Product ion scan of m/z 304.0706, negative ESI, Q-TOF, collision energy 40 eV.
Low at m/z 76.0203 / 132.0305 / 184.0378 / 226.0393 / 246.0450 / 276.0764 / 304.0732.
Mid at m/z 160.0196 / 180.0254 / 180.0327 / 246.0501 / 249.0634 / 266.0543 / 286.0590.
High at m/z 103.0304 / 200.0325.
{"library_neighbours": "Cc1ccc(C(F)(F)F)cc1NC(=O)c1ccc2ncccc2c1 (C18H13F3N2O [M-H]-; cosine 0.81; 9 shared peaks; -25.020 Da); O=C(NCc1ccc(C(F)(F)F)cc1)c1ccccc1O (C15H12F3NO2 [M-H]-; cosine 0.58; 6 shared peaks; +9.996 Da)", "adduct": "[M-H]-", "formula": "C15H10F3N3O", "fragments": "286.0590 C15H7F3N3-, 200.0325 C9H5F3NO-, 103.0304 C6H3N2-", "rdbe": "11", "groups": "amide; nitrile; benzene ring; pyridine; trifluoromethyl", "smiles": "Cc1c(NC(=O)c2ccc(C#N)cn2)cccc1C(F)(F)F"}
